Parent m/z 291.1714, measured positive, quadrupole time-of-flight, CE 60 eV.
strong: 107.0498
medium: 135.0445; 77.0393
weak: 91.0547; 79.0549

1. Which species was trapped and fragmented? [M+H]+
2. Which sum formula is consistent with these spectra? C16H22N2O3
3. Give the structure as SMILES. CC(C)OC(=O)c1ccc(CN2CCNC(=O)CC2)cc1
